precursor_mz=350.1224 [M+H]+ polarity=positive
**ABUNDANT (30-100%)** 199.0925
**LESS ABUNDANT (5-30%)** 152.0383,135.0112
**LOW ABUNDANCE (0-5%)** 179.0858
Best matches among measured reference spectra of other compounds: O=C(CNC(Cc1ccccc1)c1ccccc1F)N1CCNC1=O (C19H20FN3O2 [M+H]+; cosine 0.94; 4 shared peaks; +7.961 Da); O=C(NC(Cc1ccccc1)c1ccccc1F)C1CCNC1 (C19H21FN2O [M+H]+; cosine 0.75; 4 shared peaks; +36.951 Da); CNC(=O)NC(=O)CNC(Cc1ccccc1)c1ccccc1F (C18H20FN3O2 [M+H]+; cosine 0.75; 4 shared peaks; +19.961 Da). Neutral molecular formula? C18H20FNO3S. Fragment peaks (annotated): 199.0925 C14H12F+; 152.0383 C4H10NO3S+; 135.0112 C4H7O3S+. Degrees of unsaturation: 9. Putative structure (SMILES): CS(=O)(=O)CCC(=O)NC(Cc1ccccc1)c1ccccc1F. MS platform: Bruker timsTOF Pro 2. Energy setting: 20 eV. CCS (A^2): 178.1.
